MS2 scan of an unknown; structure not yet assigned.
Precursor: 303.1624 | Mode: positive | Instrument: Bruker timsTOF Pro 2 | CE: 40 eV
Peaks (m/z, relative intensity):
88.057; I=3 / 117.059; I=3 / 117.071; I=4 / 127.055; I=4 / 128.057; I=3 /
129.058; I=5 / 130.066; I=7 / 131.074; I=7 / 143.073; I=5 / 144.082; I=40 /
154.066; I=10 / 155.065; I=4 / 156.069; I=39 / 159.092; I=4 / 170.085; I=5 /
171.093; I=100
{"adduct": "[M+H]+", "formula": "C16H19FN4O", "groups": "amide, tertiary amine, benzene ring, pyrrolidine, pyrazole", "smiles": "Cc1ccccc1-n1nccc1CN1CC(F)CC1C(N)=O"}
